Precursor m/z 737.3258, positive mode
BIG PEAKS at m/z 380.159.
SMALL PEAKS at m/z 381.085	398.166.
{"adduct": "[2M+Na]+", "formula": "C19H23N3O4", "fragments": "380.159 C19H23N3NaO4+", "rdbe": "10", "instrument": "Bruker timsTOF Pro 2", "collision_energy": "20 eV", "ccs": "265.2"}
